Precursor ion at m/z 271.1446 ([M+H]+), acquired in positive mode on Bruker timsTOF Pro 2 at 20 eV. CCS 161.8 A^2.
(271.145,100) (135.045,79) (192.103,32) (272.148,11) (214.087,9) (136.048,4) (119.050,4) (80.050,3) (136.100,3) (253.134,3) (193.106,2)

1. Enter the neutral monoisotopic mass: 270.1368
2. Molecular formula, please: C16H18N2O2
3. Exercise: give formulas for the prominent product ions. 192.103 C11H14NO2+; 135.045 C8H7O2+; 119.050 C8H7O+
4. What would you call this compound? 3-({ethyl[(pyridin-4-yl)methyl]amino}methyl)benzoic acid
5. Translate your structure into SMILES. CCN(Cc1ccncc1)Cc1cccc(C(=O)O)c1
